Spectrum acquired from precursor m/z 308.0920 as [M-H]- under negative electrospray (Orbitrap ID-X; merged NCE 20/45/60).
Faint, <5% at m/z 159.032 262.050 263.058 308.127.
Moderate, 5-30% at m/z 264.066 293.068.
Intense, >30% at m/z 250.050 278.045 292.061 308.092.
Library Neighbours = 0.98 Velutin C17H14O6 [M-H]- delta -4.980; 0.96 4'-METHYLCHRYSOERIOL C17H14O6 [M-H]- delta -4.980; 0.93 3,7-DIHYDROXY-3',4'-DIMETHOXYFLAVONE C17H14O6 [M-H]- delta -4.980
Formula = C18H15NO4
Rdbe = 12
Groups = ketone; methoxy; benzene ring; pyridine
Smiles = COc1cc2[nH]cc(C(=O)c3ccccc3)c(=O)c2cc1OC
